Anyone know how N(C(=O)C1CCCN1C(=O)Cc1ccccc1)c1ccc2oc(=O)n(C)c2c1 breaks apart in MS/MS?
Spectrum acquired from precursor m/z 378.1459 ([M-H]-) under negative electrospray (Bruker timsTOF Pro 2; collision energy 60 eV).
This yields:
m/z:
135.056,163.052,108.046,148.027,260.106,175.015,232.109,107.037
Abundance:
100,93,11,8,7,6,3,3
annotation:
C7H7N2O-,C8H7N2O2-,C6H6NO-,C7H4N2O2-,C13H14N3O3-,C8H3N2O3-,C12H14N3O2-,C6H5NO-
Ion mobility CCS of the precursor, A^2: 196.2
